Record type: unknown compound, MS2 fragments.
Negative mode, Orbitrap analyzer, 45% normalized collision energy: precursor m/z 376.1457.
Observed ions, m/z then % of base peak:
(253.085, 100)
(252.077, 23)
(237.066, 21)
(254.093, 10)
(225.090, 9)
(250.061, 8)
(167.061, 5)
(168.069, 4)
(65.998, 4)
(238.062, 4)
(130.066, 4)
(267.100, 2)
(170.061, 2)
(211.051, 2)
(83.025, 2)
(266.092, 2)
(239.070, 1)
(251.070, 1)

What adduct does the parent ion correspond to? [M-H]-
Predicted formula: C22H20FN3O2
Proposed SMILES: Cc1[nH]c2ccccc2c1C1=C(NCCc2ccc(F)cc2)C(=O)N(C)C1=O
Best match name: IM-12
